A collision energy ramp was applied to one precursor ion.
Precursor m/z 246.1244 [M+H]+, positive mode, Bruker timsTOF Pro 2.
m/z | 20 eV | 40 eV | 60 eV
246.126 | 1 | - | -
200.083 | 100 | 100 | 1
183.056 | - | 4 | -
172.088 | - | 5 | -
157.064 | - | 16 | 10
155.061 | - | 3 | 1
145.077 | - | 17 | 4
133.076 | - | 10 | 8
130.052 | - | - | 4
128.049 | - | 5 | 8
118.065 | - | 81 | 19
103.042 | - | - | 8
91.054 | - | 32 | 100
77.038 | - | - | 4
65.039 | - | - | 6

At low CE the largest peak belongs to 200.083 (C11H10N3O+); by high CE, 91.054 (C7H7+) is largest.
Fragments: 200.083 C11H10N3O+, 91.054 C7H7+
Formula: C13H15N3O2
Smiles: CCOC(=O)c1ncn(-c2ccc(C)cc2)c1N
Name: ethyl 5-amino-1-(4-methylphenyl)-1H-imidazole-4-carboxylate
